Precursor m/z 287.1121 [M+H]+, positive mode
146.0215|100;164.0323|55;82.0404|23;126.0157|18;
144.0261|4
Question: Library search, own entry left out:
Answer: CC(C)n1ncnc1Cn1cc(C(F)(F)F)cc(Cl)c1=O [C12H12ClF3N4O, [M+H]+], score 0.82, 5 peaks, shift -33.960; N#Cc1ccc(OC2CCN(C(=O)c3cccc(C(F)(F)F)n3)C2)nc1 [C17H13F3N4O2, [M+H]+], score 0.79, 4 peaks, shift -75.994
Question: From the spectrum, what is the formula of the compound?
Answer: C12H13F3N4O
Question: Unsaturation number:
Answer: 7
Question: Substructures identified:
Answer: pyridine; trifluoromethyl
Question: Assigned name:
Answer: 1-{[1-(propan-2-yl)-1H-1,2,4-triazol-5-yl]methyl}-5-(trifluoromethyl)-1,2-dihydropyridin-2-one
Question: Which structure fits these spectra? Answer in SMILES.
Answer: CC(C)n1ncnc1Cn1cc(C(F)(F)F)ccc1=O
Question: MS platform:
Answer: Bruker timsTOF Pro 2
Question: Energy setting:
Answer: 60 eV
Question: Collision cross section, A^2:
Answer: 158.3
